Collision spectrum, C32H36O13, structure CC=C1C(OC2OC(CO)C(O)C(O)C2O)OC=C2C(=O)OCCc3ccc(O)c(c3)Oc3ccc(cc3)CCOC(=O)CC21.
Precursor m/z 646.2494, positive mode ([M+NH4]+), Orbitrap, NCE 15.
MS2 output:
#mass/charge	abundance
449.1599	100
257.1173	19
467.1700	16
389.1387	10
431.1496	5
239.1071	3
407.1494	3
